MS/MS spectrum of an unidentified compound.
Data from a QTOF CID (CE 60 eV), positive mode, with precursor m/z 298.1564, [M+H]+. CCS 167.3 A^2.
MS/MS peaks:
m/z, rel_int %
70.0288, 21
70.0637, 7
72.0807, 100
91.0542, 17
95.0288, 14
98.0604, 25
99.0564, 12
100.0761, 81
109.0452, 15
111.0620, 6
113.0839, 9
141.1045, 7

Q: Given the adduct [M+H]+, what is the neutral mass? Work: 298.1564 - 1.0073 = 297.1491 Da.
Accurate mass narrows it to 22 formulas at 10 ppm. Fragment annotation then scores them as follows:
C14H20FN3O3 +0.9 ppm, 96%
C12H17F2N7 -7.5 ppm, 92%
C10H16FN9O +9.9 ppm, 96%
Fragments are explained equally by C14H20FN3O3 and C10H16FN9O; identified formula C14H20FN3O3 (+0.9 ppm, RDBE 6).
Subformula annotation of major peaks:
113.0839 C6H11NO+, loss of C8H10FN2O2
109.0452 C7H6F+, loss of C7H15N3O3; fluorobenzyl
100.0761 C5H10NO+, loss of C9H11FN2O2
99.0564 C4H7N2O+, loss of C10H14FNO2
98.0604 C5H8NO+, loss of C9H13FN2O2
95.0288 C6H4F+, loss of C8H17N3O3
91.0542 C7H7+, loss of C7H14FN3O3
72.0807 C4H10N+, loss of C10H11FN2O3
70.0288 C3H4NO+, loss of C11H17FN2O2
Give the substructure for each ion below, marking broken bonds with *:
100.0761 *CC(C)(C)C(N)=O
98.0604 *CC(C)(C)C(N)=O
95.0288 *c1cccc(F)c1
72.0807 *NCC(*)(C)C
Our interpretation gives 3-({[2-(3-fluorophenoxy)ethyl]carbamoyl}amino)-2,2-dimethylpropanamide (C14H20FN3O3): C(NC(=O)NCCOc1cccc(F)c1)C(C)(C)C(N)=O
